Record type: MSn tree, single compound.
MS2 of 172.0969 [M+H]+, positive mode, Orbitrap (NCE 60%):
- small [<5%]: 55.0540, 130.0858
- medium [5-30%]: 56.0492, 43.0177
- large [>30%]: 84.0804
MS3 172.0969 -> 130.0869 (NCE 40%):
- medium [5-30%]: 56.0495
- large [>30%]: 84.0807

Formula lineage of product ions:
C8H14NO3+ -(C2H2O)-> C6H12NO2+
{"formula": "C8H13NO3", "class": "Organic acids and derivatives > Carboxylic acids and derivatives", "smiles": "CC(=O)N1CCCCC1C(=O)O"}
